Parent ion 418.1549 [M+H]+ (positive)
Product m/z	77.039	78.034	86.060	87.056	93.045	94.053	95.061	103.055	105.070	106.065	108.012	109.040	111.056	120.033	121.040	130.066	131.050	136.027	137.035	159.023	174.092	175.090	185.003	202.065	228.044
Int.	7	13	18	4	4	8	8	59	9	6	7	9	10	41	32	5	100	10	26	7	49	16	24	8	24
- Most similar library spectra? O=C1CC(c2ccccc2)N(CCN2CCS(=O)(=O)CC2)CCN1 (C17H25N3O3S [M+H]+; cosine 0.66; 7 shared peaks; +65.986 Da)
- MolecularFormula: C19H23N5O4S
- Give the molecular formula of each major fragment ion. 174.092 C11H12NO+; 131.050 C9H7O+; 103.055 C8H7+
- What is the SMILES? CN(C)S(=O)(=O)c1ccc(NC(=O)N2CCNC(=O)CC2c2ccccc2)nc1
- Which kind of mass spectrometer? Bruker timsTOF Pro 2
- Collision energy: 60 eV
- CCS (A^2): 198.8
